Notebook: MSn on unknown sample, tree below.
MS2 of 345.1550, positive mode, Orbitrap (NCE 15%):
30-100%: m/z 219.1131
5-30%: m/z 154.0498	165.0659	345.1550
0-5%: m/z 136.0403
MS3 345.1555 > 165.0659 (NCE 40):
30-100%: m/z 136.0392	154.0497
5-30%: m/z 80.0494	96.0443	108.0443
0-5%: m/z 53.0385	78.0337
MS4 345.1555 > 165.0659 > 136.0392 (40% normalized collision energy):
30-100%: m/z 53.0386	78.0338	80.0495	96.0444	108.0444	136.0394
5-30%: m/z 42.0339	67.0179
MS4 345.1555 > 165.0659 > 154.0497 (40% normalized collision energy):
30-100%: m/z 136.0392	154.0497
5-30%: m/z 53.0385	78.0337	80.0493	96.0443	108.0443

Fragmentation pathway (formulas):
C17H21N4O4+ -(C9H12N2O2)-> C8H9N2O2+ -(CH3N)-> C7H6NO2+
ADDUCT	[M+H]+
FORMULA	C17H20N4O4
SMILES	n1ccnc(OC)c1OC1CCCN(C(=O)c2cccn(C)c2=O)C1
